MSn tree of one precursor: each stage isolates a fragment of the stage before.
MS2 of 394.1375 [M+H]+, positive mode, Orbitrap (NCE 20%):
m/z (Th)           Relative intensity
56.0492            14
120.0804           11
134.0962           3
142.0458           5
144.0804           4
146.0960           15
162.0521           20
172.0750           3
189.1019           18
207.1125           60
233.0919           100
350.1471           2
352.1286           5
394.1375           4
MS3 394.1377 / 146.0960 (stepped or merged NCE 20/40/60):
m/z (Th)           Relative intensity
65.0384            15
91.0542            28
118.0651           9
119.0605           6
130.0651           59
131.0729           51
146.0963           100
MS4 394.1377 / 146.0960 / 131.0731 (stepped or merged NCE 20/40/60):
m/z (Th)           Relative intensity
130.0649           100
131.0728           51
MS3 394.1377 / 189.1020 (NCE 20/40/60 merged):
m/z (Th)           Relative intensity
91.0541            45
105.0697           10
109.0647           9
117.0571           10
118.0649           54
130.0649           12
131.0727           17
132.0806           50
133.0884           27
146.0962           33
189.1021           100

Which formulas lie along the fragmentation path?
C19H19F3N3O3+, minus C9H7F3N2O3 gives C10H12N+, minus CH3 gives C9H9N+
C19H19F3N3O3+, minus C8H6F3NO2 gives C11H13N2O+
formula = C19H18F3N3O3
smiles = Cc1ccc(N2CC(CNC(=O)Nc3ccccc3C(F)(F)F)OC2=O)cc1
